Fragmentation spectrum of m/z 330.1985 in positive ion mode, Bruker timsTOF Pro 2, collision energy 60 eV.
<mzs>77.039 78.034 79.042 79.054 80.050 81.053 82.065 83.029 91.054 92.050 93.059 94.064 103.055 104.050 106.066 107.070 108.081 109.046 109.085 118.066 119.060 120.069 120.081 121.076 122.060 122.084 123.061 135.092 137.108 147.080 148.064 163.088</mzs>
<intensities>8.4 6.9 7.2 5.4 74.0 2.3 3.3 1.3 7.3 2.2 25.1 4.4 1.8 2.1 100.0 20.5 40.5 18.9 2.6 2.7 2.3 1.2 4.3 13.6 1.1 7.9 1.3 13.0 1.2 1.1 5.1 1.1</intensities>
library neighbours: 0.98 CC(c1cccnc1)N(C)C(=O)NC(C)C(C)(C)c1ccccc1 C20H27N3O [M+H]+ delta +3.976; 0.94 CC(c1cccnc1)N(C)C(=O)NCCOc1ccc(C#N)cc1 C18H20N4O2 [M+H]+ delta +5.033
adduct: [M+H]+
neutral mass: 329.1903
formula: C19H24FN3O
diagnostic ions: 109.046 = fluorobenzyl, 77.039 = phenyl
smiles: CC(c1cccnc1)N(C)C(=O)NCC(C)(C)c1ccc(F)cc1
